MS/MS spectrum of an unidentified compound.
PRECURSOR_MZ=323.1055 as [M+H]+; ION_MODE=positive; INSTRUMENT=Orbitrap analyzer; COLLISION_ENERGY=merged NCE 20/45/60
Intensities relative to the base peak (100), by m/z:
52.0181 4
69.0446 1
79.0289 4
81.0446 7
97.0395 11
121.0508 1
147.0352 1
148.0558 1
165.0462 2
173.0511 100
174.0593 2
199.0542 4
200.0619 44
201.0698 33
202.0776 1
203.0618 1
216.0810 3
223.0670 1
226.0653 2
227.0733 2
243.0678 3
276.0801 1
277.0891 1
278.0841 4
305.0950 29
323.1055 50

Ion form [M+H]+; neutral M computed as 323.1055 - 1.0073 = 322.0982.
Entry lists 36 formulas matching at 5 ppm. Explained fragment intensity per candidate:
C10H19ClN6O2S +1.1 ppm, 98%
C16H11FN6O +1.2 ppm, 99%
C9H19N6O3PS +1.6 ppm, 99%
C13H12F2N6O2 -2.3 ppm, 87%
C14H16FN4O2P -3.9 ppm, 86%
Parsimony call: C16H11FN6O (+1.2 ppm, RDBE 14) beats C9H19N6O3PS, which covers the fragments equally but needs more heteroatom kinds.
The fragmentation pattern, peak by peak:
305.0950 C16H10FN6+, loss of water (H2O)
243.0678 C12H8FN4O+, loss of C4H4N2
200.0619 C11H7FN3+, loss of C5H5N3O
81.0446 C4H5N2+, loss of C12H7FN4O
79.0289 C4H3N2+, loss of C12H9FN4O
It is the C16H11FN6O compound drawn as O=C(NNc1nc2cc(F)ccc2n2cccc12)c1cnccn1.
What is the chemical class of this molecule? Benzodiazines
